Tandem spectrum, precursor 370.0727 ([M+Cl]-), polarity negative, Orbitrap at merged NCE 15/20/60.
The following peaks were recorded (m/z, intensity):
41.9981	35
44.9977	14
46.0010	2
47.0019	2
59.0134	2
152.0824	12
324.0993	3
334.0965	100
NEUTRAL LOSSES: ClH (hydrogen chloride) to 334.0965
FORMULA: C16H18ClN3O3
SMILES: Cc1nn(C)c(C)c1C(=O)NC(CC(=O)O)c1cccc(Cl)c1
